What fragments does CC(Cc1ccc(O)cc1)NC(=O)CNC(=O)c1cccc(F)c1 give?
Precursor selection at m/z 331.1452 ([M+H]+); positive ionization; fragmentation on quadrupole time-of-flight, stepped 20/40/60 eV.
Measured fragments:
**strong [above 30% of base peak]** 107.050, 123.025, 135.081, 152.108
**medium [5-30%]** 95.030, 152.051, 180.047
**weak [below 5%]** 77.039
Collision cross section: 169.6
